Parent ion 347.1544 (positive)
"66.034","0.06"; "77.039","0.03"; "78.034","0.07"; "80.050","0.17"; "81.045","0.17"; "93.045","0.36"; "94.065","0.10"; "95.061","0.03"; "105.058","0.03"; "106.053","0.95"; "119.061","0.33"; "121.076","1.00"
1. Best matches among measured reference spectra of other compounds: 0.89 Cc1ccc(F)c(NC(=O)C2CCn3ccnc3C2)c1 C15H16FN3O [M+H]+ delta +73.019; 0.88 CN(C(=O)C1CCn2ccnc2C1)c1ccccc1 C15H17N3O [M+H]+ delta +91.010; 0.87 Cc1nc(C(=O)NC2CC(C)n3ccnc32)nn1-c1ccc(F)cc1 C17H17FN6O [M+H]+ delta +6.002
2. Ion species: [M+H]+
3. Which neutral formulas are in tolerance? C12H25F2N2O5P (+0.6 ppm), C17H22N4O2S (+2.2 ppm), C24H23Cl (-4.9 ppm), C10H22F3N6O2P (-6.6 ppm), C14H26N4O2S2 (-7.5 ppm); 68 CHNOPSFCl formulas within 10 ppm
4. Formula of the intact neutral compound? C17H22N4O2S
5. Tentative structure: O=S(=O)(c1cccc(NCc2nccn2C2CC2)c1)N1CCCC1
6. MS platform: Bruker timsTOF Pro 2
7. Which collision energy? 60 eV
8. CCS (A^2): 181.2
